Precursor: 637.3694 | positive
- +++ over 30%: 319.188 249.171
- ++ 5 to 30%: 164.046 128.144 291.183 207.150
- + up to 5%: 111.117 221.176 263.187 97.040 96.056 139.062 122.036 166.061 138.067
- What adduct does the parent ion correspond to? [2M+H]+
- Deduce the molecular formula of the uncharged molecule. C15H22N6O2
- What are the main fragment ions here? 319.188 C15H23N6O2+; 128.144 C8H18N+; 111.117 C8H15+; 97.040 C4H5N2O+
- What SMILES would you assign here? Cc1nc(Cn2cc(C(=O)NCC3(C)CCCCC3)nn2)no1
- Which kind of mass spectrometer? Bruker timsTOF Pro 2
- CE: stepped 20/40/60 eV
- CCS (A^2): 255.3
